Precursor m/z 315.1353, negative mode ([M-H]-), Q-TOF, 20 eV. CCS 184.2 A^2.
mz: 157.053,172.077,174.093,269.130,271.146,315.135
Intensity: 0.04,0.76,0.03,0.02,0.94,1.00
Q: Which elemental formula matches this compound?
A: C17H20N2O4
Q: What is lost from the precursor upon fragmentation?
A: CO2 (carbon dioxide) to 271.146
Q: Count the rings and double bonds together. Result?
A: 9
Q: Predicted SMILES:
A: COc1ccc2cc(C(=O)NC(C(=O)O)C(C)C)c(C)nc2c1
Q: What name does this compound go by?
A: (2R)-2-[(7-methoxy-2-methylquinolin-3-yl)formamido]-3-methylbutanoic acid
